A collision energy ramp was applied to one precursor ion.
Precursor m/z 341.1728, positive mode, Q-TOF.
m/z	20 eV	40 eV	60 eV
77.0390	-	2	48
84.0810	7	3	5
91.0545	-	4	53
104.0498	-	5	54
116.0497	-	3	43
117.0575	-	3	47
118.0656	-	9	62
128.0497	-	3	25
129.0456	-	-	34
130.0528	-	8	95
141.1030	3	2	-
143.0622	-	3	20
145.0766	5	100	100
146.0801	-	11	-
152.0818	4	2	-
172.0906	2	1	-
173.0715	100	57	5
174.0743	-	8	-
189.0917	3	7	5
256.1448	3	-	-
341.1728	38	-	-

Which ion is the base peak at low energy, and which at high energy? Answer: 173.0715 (C10H9N2O+) and 145.0766 (C9H9N2+), respectively.
Q: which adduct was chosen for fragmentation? [M+H]+. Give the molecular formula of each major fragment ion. 173.0715 C10H9N2O+; 145.0766 C9H9N2+; 143.0622 C9H7N2+; 130.0528 C8H6N2+; 129.0456 C8H5N2+; 128.0497 C9H6N+; 118.0656 C8H8N+; 117.0575 C8H7N+. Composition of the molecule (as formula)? C17H20N6O2. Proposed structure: CN(C)c1cc(C#N)cc(C(=O)N2CCCCC2c2nc(=O)[nH][nH]2)c1.
